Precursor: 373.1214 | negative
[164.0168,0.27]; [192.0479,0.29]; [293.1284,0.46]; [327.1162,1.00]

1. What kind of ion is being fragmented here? [M+HCOO]-
2. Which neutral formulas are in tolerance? C10H24N4O4S2 (-2.1 ppm), C11H25N2O5PS (+3.1 ppm), C14H16N8S (+4.1 ppm), C18H20N2O2S (-4.1 ppm), C10H21FN4O5S (+4.7 ppm); 31 CHNOPSFCl formulas within 5 ppm
3. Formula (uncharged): C18H20N2O2S
4. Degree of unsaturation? 10
5. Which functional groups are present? amide, thioether, benzene ring
6. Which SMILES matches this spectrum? Cc1ccc(NC(=O)CSCC(=O)Nc2ccccc2)c(C)c1
7. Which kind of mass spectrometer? Orbitrap ID-X
8. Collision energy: NCE 20
